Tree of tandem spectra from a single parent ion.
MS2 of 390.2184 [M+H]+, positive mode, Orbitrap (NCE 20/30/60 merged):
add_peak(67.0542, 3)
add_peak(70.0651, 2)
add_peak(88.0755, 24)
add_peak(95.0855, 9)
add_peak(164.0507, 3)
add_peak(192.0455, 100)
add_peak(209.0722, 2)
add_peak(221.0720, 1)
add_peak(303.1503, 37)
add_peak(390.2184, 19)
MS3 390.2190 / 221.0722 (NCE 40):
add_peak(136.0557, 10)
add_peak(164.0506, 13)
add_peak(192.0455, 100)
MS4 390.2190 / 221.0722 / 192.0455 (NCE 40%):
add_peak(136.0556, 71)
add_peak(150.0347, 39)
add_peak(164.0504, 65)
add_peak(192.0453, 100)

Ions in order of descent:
C21H29FN3O3+, minus C10H19NO gives C11H10FN2O2+, minus CH3N gives C10H7FNO2+
Q: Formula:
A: C21H28FN3O3
Q: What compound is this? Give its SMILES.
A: O=C1CCc2cc(C(=O)NCC3(N4CCOCC4)CCCCC3)c(F)cc2N1
